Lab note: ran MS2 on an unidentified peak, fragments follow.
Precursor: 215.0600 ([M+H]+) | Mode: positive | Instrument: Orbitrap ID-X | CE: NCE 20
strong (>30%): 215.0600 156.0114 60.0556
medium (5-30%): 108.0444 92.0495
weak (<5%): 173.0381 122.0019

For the [M+H]+ case the neutral comes to 215.0600 - 1.0073 = 214.0527 Da.
The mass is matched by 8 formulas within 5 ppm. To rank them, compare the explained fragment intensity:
C7H10N4O2S +1.3 ppm, 100%
C5H4F2N8 +0.1 ppm, 57%
C5H12FN2O4P +4.0 ppm, 12%
C15H6N2 -1.8 ppm, 6%
C7H7F5N2 -1.0 ppm, 2%
Alternative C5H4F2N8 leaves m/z 60.0556 unexplained; C7H10N4O2S annotates it as CH6N3+.
Chosen: C7H10N4O2S. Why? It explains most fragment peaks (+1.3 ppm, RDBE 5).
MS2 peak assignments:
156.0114 C6H6NO2S+, loss of CH5N3
92.0495 C6H6N+, loss of CH5N3O2S
60.0556 CH6N3+, loss of C6H5NO2S
Here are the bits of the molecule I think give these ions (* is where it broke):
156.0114 *S(=O)(=O)c1ccc(N)cc1
92.0495 *c1ccc(N)cc1
60.0556 *N=C(N)N
It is sulfaguanidine, C7H10N4O2S; SMILES string NC(N)=NS(=O)(=O)c1ccc(N)cc1.
Heads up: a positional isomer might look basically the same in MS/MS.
